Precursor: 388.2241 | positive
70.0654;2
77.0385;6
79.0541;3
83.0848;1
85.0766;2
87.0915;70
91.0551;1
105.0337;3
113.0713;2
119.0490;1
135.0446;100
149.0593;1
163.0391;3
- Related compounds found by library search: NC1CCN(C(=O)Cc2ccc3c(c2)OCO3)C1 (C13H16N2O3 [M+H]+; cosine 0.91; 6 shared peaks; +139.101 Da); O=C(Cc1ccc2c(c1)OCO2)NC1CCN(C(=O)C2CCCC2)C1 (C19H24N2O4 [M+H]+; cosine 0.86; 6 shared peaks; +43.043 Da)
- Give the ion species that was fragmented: [M+H]+
- Give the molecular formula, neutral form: C21H29N3O4
- Notable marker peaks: 135.0446 = methylenedioxybenzyl or methoxybenzoyl, 77.0385 = phenyl
- DBE: 9
- Structure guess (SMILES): O=C(CCc1ccc2c(c1)OCO2)N1CCN(C(=O)NC2CCCCC2)CC1
- Which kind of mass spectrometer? Bruker timsTOF Pro 2
- Which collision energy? 60 eV
- CCS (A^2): 188.6
